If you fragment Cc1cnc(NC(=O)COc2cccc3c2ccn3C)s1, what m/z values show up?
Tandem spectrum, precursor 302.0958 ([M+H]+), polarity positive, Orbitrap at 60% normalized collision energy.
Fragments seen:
(62.018 24), (73.010 36), (114.024 100) C4H6N2S+, (115.032 92) C4H7N2S+, (127.032 80) C5H7N2S+, (132.081 58) C9H10N+, (147.068 29) C9H9NO+, (160.076 46) C10H10NO+
